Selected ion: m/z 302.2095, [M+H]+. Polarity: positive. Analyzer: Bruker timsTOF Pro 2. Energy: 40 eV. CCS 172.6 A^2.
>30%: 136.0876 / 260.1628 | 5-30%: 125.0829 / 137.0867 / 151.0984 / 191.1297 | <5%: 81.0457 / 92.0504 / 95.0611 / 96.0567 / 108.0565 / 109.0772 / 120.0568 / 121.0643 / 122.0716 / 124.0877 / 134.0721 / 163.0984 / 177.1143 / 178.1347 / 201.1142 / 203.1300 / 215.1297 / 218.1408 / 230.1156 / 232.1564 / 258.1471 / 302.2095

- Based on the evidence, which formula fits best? C15H23N7
- Output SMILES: CNc1cc(N2CCCC(c3nncn3C(C)C)C2)ncn1
